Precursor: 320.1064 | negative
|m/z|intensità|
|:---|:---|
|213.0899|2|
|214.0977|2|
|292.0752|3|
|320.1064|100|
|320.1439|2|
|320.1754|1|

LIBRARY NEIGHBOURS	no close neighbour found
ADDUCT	[M-H]-
FORMULA	C15H19N3O3S
SMILES	CCCS(=O)(=O)Nc1cccc(-c2ccc(OCC)nn2)c1
INSTRUMENT	Orbitrap ID-X
COLLISION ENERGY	NCE 20
